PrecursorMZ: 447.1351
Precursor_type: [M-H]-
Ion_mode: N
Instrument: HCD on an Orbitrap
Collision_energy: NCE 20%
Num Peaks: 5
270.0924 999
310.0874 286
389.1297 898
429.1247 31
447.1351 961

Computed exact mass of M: 448.1435
Candidate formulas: C15H19F3N8O5 (-1.5 ppm), C16H20F4N8OS (+1.5 ppm), C14H27Cl2F5N4O2 (-1.7 ppm), C25H21FN2O5 (-2.4 ppm), C21H17FN8O3 (+3.6 ppm); 133 CHNOPSFCl formulas within 5 ppm
Give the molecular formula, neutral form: C25H21FN2O5
Major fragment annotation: 429.1247 C25H18FN2O4-; 389.1297 C23H18FN2O3-
Losses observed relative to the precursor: H2O (water) to 429.1247
Give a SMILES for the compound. O=C(COc1cccc2c1CCN(Cc1ccc(F)cc1)C2=O)Nc1ccc2c(c1)OCO2
